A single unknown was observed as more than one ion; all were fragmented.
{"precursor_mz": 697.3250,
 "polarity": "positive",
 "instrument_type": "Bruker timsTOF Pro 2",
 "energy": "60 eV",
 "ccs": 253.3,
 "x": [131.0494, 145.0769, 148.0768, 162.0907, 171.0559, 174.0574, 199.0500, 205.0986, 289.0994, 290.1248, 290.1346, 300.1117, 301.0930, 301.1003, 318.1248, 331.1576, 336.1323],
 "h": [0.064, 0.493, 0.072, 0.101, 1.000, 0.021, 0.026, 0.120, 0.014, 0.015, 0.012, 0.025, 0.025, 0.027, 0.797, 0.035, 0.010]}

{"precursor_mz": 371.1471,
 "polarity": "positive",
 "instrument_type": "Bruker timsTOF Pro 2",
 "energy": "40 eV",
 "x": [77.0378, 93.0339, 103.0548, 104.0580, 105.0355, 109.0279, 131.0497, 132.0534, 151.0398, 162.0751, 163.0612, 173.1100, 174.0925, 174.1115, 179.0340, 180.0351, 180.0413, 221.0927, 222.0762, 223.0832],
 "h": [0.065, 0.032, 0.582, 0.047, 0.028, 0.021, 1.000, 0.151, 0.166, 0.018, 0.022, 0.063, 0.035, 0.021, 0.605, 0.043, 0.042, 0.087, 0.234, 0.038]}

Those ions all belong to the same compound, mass 348.1589 from 697.3250 as [2M+H]+; 348.1579 from 371.1471 as [M+Na]+.
- Molecular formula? C20H20N4O2
- Give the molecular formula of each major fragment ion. from the [2M+H]+ precursor, 318.1248 C19H16N3O2+, 205.0986 C11H13N2O2+, 171.0559 C10H7N2O+, 162.0907 C10H12NO+, 145.0769 C9H9N2+
- Top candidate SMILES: CNC(=O)c1cccc(CCNC(=O)c2c[nH]nc2-c2ccccc2)c1
